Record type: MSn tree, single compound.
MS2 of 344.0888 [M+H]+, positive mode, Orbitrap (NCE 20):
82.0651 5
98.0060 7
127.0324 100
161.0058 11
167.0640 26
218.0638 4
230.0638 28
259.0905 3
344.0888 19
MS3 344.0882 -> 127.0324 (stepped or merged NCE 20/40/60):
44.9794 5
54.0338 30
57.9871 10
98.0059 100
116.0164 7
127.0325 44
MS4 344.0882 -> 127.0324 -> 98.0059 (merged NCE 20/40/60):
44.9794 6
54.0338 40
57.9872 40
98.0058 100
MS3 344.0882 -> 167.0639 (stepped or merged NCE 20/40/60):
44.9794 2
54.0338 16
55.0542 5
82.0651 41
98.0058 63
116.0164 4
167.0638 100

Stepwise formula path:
C17H18N3OS2+ -(C12H11NOS)-> C5H7N2S+ -(CH3N)-> C4H4NS+
C17H18N3OS2+ -(C9H7NOS)-> C8H11N2S+
formula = C17H17N3OS2
smiles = O=C(NCC1CCN1Cc1nccs1)c1csc2ccccc12
